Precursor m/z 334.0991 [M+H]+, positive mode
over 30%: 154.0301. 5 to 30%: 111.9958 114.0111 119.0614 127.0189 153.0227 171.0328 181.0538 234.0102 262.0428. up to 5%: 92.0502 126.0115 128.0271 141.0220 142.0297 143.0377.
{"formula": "C13H20ClN3O3S", "fragments": "262.0428 C9H13ClN3O2S+; 234.0102 C7H9ClN3O2S+; 153.0227 C7H6ClN2+; 143.0377 C6H8ClN2+; 141.0220 C6H6ClN2+; 114.0111 C5H5ClN+", "smiles": "CCNc1ncc(S(=O)(=O)N(C)CC2CCOC2)cc1Cl", "instrument": "Bruker timsTOF Pro 2", "collision_energy": "60 eV", "ccs": "175.5"}
